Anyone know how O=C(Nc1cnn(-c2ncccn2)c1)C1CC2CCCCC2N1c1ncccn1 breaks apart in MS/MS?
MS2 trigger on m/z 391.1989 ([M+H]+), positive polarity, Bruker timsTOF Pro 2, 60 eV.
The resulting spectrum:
79.055 38 / 81.070 78 /
96.056 32 / 108.056 54 /
122.072 56 / 134.072 30 /
160.087 38 / 202.134 100
Ion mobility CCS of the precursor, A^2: 200.7
